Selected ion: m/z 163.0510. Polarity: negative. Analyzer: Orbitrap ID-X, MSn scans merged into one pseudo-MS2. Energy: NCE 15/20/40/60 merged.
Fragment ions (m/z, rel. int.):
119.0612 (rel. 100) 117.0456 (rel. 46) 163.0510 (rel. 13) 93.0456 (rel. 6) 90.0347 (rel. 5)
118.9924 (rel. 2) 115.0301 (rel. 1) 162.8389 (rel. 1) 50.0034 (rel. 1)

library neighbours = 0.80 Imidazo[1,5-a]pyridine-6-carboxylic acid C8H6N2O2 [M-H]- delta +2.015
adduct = [M-H]-
candidate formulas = C8H8N2O2 (-1.8 ppm)
formula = C8H8N2O2
fragments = 119.0612 C7H7N2-; 117.0456 C7H5N2-; 93.0456 C5H5N2-; 90.0347 C6H4N-
neutral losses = CO2 (carbon dioxide) to 119.0612; CH2O2 (formic acid (or H2O + CO)) to 117.0456
smiles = c1ncnc(C2CC2)c1C(=O)O
name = 4-cyclopropylpyrimidine-5-carboxylic acid
